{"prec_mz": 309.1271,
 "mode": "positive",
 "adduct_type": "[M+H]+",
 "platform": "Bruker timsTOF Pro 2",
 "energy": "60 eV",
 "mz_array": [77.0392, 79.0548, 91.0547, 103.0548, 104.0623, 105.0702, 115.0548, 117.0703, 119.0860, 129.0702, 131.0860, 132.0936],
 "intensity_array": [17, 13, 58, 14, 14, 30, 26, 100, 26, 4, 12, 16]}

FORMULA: C15H20N2O3S
GROUPS: aniline nitrogen, sulfonamide, benzene ring
SMILES: Cc1ccc(C(C)(C)C)cc1S(=O)(=O)Nc1cnoc1C
NAME: 5-tert-butyl-2-methyl-N-(5-methyl-1,2-oxazol-4-yl)benzene-1-sulfonamide
